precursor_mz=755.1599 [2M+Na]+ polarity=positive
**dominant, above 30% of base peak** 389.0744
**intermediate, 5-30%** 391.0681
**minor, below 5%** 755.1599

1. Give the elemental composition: C17H16F2N2O3S
2. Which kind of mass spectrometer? Bruker timsTOF Pro 2
3. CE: 20 eV
4. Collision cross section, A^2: 241.5
